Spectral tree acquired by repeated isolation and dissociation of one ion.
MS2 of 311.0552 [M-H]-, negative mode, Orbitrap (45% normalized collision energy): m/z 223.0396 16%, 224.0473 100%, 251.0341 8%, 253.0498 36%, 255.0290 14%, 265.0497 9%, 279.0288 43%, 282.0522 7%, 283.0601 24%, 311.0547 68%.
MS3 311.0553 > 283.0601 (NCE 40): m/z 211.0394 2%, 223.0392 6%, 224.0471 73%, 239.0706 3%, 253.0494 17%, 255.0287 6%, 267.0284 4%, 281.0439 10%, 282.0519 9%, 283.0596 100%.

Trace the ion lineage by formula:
C17H11O6- -(CO)-> C16H11O5-
{"formula": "C17H12O6", "class": "Benzenoids > Anthracenes > Anthracenecarboxylic acids and derivatives", "smiles": "COC(=O)c1c(O)cc2c(c1C)C(=O)c1c(O)cccc1C2=O", "name": "aloesaponarin I"}
